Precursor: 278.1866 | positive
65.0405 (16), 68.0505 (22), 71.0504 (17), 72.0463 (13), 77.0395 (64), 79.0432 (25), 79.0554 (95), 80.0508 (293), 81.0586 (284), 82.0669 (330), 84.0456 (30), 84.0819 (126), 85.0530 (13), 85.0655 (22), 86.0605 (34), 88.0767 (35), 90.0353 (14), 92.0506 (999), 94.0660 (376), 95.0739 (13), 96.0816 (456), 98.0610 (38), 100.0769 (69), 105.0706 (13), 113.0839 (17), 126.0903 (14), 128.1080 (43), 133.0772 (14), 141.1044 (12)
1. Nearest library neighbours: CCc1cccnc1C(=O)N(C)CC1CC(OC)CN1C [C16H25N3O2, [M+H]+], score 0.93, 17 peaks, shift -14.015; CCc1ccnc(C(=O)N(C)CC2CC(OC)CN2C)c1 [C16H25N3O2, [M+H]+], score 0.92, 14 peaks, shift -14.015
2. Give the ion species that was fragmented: [M+H]+
3. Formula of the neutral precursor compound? C15H23N3O2
4. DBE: 6
5. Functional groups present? amide, methoxy, tertiary amine, pyridine, pyrrolidine
6. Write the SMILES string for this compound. COC1CC(CN(C)C(=O)c2ncccc2C)N(C)C1
7. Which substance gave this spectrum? N-{[(2S,4S)-4-methoxy-1-methylpyrrolidin-2-yl]methyl}-N,3-dimethylpyridine-2-carboxamide
8. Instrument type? Bruker timsTOF Pro 2
9. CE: 60 eV
10. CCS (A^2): 161.6
